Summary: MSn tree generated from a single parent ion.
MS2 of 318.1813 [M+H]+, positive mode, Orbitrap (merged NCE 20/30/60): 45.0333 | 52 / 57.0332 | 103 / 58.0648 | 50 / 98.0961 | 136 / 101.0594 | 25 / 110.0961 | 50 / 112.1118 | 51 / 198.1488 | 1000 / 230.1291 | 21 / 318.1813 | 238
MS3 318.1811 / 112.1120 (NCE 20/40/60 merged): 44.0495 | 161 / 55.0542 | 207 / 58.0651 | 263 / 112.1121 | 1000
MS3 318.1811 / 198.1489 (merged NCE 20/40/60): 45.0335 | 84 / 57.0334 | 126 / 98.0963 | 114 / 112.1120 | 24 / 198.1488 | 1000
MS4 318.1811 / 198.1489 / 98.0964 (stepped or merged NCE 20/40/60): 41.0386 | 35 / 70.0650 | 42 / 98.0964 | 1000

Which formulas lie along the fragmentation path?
C17H24N3O3+, minus C10H10N2O3 gives C7H14N+
C17H24N3O3+, minus C6H4N2O gives C11H20NO2+, minus C5H8O2 gives C6H12N+
1. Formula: C17H23N3O3
2. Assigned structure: N#Cc1ccnc(OCC2CCN(CC3COCCO3)CC2)c1
